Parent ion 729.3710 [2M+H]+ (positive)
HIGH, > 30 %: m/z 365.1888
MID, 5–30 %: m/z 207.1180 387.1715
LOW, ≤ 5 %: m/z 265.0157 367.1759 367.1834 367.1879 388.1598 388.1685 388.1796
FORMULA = C19H28N2O3S
PRECURSOR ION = C38H57N4O6S2+
GROUPS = amide; sulfonamide; benzene ring; piperidine
NAME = N-{1-[2-(2,3-dihydro-1H-inden-1-yl)acetyl]piperidin-4-yl}propane-1-sulfonamide
SMILES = CCCS(=O)(=O)NC1CCN(C(=O)CC2CCc3ccccc32)CC1
INSTRUMENT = Bruker timsTOF Pro 2
COLLISION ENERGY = 40 eV
CCS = 265.4
